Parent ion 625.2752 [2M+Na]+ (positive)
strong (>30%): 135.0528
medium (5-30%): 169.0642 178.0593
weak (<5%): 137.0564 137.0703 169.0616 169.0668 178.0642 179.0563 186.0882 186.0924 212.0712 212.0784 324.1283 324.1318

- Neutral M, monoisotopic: 301.1426
- Provide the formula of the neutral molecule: C16H19N3O3
- Interpreted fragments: 186.0882 C10H13NNaO+; 178.0593 C6H9N3NaO2+; 135.0528 C5H8N2NaO+
- Groups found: alcohol, urea, benzene ring
- Which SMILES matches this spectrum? C1CC(CO)(NC(=O)Nc2nc(C)c(C)o2)c2ccccc21
- Which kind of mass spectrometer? Bruker timsTOF Pro 2
- CE: 60 eV
- CCS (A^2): 256.1
